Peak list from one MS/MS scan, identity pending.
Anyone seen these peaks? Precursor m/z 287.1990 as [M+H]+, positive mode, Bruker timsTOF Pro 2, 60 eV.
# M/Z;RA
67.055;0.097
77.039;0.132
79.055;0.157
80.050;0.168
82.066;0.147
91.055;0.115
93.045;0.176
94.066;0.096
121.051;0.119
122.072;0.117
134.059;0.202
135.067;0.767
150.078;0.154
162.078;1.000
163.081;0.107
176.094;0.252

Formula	C15H22N6
Smiles	Cc1nc2ccc(N3CCCC(C4CCNC4)C3)nn2n1
